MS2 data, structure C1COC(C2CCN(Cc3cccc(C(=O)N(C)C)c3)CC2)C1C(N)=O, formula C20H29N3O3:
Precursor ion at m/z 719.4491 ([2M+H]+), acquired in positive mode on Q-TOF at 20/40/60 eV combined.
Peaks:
| mass | Relative intensity | assignment |
| :--- | :--- | :--- |
| 242.185 | 12 |  |
| 315.172 | 8 | C18H23N2O3+ |
| 360.228 | 100 | C20H30N3O3+ |
